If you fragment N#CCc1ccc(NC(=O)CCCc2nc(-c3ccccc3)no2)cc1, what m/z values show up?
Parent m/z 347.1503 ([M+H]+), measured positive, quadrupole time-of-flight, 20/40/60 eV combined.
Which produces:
above 30% of base peak: 119.0608,131.0610,159.0560,173.0717,187.0873,201.1029,215.0821,229.0980
